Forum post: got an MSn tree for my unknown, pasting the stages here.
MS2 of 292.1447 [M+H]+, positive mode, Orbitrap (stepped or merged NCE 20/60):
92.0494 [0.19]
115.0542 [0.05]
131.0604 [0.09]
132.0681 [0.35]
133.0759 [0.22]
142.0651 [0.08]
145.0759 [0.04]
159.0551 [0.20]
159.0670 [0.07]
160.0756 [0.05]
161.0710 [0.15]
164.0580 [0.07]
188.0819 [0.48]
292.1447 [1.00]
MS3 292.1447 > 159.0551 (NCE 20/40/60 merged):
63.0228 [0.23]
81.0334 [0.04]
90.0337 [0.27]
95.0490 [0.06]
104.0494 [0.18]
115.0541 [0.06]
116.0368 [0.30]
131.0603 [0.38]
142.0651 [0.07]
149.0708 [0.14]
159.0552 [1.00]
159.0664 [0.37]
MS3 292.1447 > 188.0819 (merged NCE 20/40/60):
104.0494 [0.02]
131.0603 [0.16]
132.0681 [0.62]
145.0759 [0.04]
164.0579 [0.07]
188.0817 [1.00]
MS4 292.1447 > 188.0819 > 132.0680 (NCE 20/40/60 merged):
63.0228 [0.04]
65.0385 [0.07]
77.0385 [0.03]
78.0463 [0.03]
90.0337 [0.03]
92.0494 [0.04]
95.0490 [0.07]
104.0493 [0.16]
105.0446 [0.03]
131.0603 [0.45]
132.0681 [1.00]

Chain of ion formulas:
C18H18N3O+ -(C9H11N)-> C9H7N2O+
C18H18N3O+ -(C8H8)-> C10H10N3O+ -(C2H2NO)-> C8H8N2+
Which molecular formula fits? C18H17N3O. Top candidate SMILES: Cn1cnc2cc(C(=O)N3CCc4ccccc4C3)ccc21.
